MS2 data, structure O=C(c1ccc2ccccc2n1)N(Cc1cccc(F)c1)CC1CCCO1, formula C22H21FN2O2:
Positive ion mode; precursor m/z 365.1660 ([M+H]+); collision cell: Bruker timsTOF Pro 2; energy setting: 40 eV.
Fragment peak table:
abundant [> 30 %] at m/z 128.050 [C9H6N+],109.045 [C7H6F+].
low abundance [≤ 5 %] at m/z 237.102 [C15H13N2O+],185.071 [C11H9N2O+],156.045 [C10H6NO+],83.029.
Ion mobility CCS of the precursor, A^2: 185.6
